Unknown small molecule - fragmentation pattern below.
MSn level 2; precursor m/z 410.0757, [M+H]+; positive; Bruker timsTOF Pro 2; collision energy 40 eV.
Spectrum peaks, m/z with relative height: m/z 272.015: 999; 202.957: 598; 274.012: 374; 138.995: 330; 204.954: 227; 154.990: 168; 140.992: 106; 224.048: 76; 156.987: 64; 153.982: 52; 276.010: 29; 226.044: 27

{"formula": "C15H18ClF2N3O4S", "smiles": "C1CCCN1S(=O)(=O)c1ccc(Cl)c(C(=O)NCC(=O)NCC(F)F)c1"}
